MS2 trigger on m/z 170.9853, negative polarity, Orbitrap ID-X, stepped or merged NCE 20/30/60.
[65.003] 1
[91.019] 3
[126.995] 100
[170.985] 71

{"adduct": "[M-H]-", "formula": "C7H5ClO3", "fragments": "126.995 C6H4ClO-", "neutral_losses": "CO2 (carbon dioxide) to 126.995", "smiles": "O=C(O)c1ccc(Cl)cc1O", "name": "4-Chlorosalicylic acid"}
